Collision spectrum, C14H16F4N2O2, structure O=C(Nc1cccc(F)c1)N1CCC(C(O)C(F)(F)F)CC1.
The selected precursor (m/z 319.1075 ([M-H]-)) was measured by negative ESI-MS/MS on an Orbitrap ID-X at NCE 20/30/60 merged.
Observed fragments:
mz | 68.9954 | 110.0409 | 112.0765 | 182.0795 | 249.1047 | 319.1083
rel. int. | 56 | 5 | 87 | 27 | 100 | 14
assignment | CF3- | C6H5FN- | C6H10NO- | C7H11F3NO- | C13H14FN2O2- | C14H15F4N2O2-
